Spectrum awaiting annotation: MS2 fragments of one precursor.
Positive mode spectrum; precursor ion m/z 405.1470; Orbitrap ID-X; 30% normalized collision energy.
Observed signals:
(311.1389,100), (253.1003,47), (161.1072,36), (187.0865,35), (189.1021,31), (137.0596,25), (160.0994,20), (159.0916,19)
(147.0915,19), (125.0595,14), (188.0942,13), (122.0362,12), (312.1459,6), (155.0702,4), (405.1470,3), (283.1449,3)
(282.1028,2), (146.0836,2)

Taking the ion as [M+H]+, the neutral mass is 405.1470 - 1.0073 = 404.1397 Da.
5 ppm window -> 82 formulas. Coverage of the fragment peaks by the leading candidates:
C15H25ClN6O3S 0.0 ppm, 100%
C14H25N6O4PS +0.4 ppm, 100%
C13H21FN8O4S +1.7 ppm, 100%
C20H24N2O5S -2.2 ppm, 100%
Fragment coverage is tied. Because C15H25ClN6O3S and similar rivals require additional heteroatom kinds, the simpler C20H24N2O5S is chosen (-2.2 ppm; RDBE 10).
Explaining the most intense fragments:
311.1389 C18H19N2O3+, loss of C2H6O2S
253.1003 C12H17N2O2S+, loss of C8H8O3
189.1021 C11H13N2O+, loss of C9H12O4S
187.0865 C11H11N2O+, loss of C9H14O4S
161.1072 C10H13N2+, loss of C10H12O5S
Best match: CCS(=O)(=O)N1CCCc2cc(NC(=O)COc3ccccc3OC)ccc21 [C20H24N2O5S]
